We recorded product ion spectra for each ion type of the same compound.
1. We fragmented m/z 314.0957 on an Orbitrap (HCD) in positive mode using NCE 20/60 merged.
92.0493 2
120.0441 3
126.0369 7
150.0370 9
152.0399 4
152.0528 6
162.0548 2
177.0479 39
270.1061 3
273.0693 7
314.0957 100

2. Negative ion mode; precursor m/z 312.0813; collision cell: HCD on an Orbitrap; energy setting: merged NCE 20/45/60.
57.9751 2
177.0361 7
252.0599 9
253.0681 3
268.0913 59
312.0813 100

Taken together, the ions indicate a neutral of 313.0884 from 314.0957 as [M+H]+; 313.0886 from 312.0813 as [M-H]-.
Formula: C16H15N3O2S
Fragments: from the [M-H]- precursor, 268.0913 C15H14N3S-; 252.0599 C14H10N3S-
Smiles: Cc1nc(Nc2ccc(C(=O)O)cc2)c2c(C)c(C)sc2n1
